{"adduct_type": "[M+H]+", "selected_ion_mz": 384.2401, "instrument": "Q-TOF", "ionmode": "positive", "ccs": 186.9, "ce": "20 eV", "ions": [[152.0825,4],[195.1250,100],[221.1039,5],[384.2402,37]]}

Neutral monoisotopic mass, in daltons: 383.2321. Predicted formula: C21H29N5O2. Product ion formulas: 221.1039 C10H13N4O2+; 195.1250 C9H15N4O+; 152.0825 C7H10N3O+. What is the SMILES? O(C)c1ccnc(N2CCN(C(=O)NCC(C)(C)c3ccccc3C)CC2)n1.
